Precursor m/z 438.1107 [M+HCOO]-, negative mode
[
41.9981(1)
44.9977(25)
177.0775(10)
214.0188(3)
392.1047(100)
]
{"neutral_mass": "393.1123", "formula": "C18H21Cl2N5O", "fragments": "392.1047 C18H20Cl2N5O-, 214.0188 C10H10Cl2N-, 177.0775 C8H9N4O-", "neutral_losses": "CH2O2 (formic acid from the adduct) to 392.1047", "rdbe": "10", "smiles": "Cc1nc2n(n1)CC(NC(=O)N1CCCC1c1ccc(Cl)c(Cl)c1)CC2", "name": "2-(3,4-dichlorophenyl)-N-{2-methyl-5H,6H,7H,8H-[1,2,4]triazolo[1,5-a]pyridin-6-yl}pyrrolidine-1-carboxamide", "instrument": "Orbitrap ID-X", "collision_energy": "20% (normalized)"}
